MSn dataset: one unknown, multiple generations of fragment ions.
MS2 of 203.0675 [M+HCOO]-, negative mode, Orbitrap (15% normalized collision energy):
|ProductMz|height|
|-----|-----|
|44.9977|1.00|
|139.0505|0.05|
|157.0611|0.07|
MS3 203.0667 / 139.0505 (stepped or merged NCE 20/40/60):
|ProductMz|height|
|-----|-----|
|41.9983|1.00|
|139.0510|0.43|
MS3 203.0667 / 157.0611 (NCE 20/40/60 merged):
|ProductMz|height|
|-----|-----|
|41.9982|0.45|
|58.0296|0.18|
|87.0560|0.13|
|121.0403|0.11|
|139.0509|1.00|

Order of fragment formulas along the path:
C7H11N2O5-, minus CH4O3 gives C6H7N2O2-
C7H11N2O5-, minus CH2O2 gives C6H9N2O3-
1. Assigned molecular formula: C6H10N2O3
2. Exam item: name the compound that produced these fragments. oxiracetam
3. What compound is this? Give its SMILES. NC(=O)CN1CC(O)CC1=O
